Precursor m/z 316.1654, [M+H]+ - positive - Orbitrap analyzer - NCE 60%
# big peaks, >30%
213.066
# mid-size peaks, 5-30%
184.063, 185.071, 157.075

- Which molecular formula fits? C17H21N3O3
- What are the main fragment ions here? 213.066 C12H9N2O2+; 185.071 C11H9N2O+; 184.063 C11H8N2O+
- Please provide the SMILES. CCOc1ccc(Nc2ncccc2C(=O)NCC(C)O)cc1
